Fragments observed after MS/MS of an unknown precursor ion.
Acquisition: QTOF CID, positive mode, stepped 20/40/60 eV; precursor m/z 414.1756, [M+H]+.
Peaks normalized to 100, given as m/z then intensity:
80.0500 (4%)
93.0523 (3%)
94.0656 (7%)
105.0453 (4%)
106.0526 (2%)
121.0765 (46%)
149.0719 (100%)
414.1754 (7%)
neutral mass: 413.1675
precursor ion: C18H23F3N5O3+
fragments: 121.0765 C7H9N2+; 105.0453 C6H5N2+; 94.0656 C6H8N+; 80.0500 C5H6N+
formula: C18H22F3N5O3
rdbe: 9
groups: amide; methoxy; piperidine; pyrazole; trifluoromethyl
smiles: COC1(c2nc(CC(F)(F)F)no2)CCN(C(=O)c2cnn(C)c2C2CC2)CC1
